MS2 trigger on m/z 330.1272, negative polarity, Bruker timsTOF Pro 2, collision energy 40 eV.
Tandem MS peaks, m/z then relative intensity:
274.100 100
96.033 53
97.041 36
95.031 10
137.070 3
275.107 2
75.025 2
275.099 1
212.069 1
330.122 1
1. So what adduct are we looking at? [M-H]-
2. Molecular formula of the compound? C17H18FN3O3
3. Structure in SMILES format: Cc1cc(NC(=O)C2CCN(C(=O)c3ccccc3F)CC2)no1
